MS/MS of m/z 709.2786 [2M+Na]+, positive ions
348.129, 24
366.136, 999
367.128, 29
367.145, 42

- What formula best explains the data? C17H18FN5O2
- Instrument: Bruker timsTOF Pro 2
- Collision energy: 60 eV
- CCS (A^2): 277.3
